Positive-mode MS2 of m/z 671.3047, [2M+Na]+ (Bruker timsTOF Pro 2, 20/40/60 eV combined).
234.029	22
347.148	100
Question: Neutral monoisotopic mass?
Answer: 324.1586
Question: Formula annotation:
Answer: C18H20N4O2
Question: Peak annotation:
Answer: 347.148 C18H20N4NaO2+, 234.029 C13H4N3O2+
Question: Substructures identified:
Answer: amide; benzene ring; pyrazole; pyrimidine
Question: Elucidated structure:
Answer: CC1CCCCCN1C(=O)c1c[nH]n2c1nc(=O)c1ccccc12
